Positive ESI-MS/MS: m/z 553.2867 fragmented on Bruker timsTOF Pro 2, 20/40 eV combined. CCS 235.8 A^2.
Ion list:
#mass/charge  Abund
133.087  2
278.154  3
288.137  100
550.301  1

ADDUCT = [2M+Na]+
FORMULA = C15H20FNO2
FRAGMENTS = 288.137 C15H20FNNaO2+
